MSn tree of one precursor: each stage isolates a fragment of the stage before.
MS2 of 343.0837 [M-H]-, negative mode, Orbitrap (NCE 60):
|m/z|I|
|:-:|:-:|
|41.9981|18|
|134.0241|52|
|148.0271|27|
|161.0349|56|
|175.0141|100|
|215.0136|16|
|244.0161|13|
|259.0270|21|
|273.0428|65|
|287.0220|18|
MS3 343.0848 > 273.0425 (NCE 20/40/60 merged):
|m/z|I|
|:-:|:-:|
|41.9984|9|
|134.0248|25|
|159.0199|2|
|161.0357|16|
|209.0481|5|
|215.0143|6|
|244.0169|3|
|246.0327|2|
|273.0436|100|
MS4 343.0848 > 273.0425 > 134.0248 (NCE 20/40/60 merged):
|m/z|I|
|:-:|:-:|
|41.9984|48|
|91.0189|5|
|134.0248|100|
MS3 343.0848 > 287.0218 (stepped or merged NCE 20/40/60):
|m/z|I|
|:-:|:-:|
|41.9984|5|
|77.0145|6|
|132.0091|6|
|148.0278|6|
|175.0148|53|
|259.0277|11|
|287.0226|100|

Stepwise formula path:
C18H16ClN2O3- -(C4H6O)-> C14H10ClN2O2- -(C7H6ClN)-> C7H4NO2-
C18H16ClN2O3- -(C4H8)-> C14H8ClN2O3-
Top-ranked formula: C18H17ClN2O3
Canonical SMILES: CC1(C)COc2cc(NC(=O)c3cccc(Cl)c3)ccc2NC1=O
